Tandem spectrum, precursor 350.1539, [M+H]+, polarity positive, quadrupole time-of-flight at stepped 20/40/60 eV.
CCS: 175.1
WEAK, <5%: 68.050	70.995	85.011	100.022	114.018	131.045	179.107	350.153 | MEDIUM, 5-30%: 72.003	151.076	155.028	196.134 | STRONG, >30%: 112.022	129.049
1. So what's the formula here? C17H23N3O3S
2. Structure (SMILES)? COc1ccc(CCCNC(=O)NCc2nc(C)cs2)cc1OC
